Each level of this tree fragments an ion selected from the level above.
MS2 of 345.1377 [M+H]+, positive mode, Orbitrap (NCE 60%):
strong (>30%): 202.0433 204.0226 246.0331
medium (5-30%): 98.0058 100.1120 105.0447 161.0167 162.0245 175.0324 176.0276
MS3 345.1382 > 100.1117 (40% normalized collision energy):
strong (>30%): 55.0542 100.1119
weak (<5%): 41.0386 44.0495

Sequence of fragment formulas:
C17H21N4O2S+ -(C11H7N3O2S)-> C6H14N+
FORMULA: C17H20N4O2S
NAME: N-[5-(4-METHYLPIPERIDINE-1-CARBONYL)-3-(PYRIDIN-2-YL)-1,2-THIAZOL-4-YL]ACETAMIDE
SMILES: CC(=O)Nc1c(-c2ccccn2)nsc1C(=O)N1CCC(C)CC1
